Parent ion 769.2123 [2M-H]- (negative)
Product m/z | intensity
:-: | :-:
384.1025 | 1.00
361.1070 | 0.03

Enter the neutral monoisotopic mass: 385.1096. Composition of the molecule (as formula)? C19H19N3O4S. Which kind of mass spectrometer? Bruker timsTOF Pro 2. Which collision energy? 20 eV. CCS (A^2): 266.2.
